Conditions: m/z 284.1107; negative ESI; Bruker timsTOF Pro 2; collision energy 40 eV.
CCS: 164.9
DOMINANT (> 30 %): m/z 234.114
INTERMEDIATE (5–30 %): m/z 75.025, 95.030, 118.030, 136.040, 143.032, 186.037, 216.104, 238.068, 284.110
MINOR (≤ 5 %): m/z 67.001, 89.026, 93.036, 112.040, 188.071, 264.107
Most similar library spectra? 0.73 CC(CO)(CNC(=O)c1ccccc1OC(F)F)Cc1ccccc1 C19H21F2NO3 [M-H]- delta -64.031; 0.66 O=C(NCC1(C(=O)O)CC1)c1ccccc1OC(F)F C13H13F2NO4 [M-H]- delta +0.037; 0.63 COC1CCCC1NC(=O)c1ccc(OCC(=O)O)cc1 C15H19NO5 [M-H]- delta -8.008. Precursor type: [M-H]-. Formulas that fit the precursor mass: C14H17F2NO3 (+1.1 ppm), C11H24ClNO3S (+5.0 ppm), C10H24NO4PS (+5.6 ppm), C7H14F3N7O2 (+6.6 ppm), C12H14F3N5 (-7.6 ppm); 25 CHNOPSFCl formulas within 10 ppm. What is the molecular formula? C14H17F2NO3. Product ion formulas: 234.114 C13H16NO3-; 186.037 C8H6F2NO2-; 143.032 C7H5F2O-; 136.040 C7H6NO2-; 95.030 C6H4F-. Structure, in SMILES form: CC1OCCC1(C)NC(=O)c1cccc(OC(F)F)c1.
